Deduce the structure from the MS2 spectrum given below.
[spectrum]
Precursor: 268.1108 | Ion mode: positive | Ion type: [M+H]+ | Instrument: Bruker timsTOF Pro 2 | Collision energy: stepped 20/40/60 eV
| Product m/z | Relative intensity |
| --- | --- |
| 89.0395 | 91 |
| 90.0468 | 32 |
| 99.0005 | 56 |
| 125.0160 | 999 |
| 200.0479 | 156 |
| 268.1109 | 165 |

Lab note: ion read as [M+H]+, so M = 268.1108 - 1.0073 = 267.1035 Da.
Mass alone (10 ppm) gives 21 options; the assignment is C14H18ClNO2, error +3.4 ppm, RDBE 6.
Diagnostic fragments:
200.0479 C9H11ClNO2+, loss of C5H8
125.0160 C7H6Cl+, loss of C7H13NO2; chlorobenzyl
90.0468 C7H6+, loss of C7H13ClNO2
89.0395 C7H5+, loss of C7H14ClNO2
These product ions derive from O=C(O)CN(Cc1ccccc1Cl)C1CCCC1, molecular formula C14H18ClNO2.
Isomeric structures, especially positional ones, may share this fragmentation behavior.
